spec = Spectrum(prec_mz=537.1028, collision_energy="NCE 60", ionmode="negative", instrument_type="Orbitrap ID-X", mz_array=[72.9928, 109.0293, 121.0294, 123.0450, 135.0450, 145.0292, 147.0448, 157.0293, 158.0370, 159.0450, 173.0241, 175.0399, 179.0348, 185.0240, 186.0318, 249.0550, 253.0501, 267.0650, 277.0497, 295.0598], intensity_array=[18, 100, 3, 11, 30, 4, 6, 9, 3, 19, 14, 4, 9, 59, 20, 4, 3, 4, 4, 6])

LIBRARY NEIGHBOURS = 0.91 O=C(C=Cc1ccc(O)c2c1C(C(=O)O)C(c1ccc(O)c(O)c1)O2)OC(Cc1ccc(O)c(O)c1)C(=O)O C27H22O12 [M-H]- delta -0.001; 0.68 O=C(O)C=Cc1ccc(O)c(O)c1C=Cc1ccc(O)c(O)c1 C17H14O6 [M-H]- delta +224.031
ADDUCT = [M-H]-
CANDIDATE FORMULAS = C19H26Cl2F5N4O2P (+1.9 ppm), C27H22O12 (-2.0 ppm), C26H19N8O2PS (+2.1 ppm), C18H20F5N8O2PS (+2.4 ppm), C24H17ClF2N8O3 (+3.8 ppm); 358 CHNOPSFCl formulas within 5 ppm
FORMULA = C27H22O12
FRAGMENTS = 186.0318 C11H6O3-, 185.0240 C11H5O3-, 173.0241 C10H5O3-, 159.0450 C10H7O2-, 135.0450 C8H7O2-, 123.0450 C7H7O2-, 109.0293 C6H5O2-, 72.9928 C2HO3-
SMILES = O=C(O)C=Cc1ccc(O)c2c1C(C(=O)OC(Cc1ccc(O)c(O)c1)C(=O)O)C(c1ccc(O)c(O)c1)O2
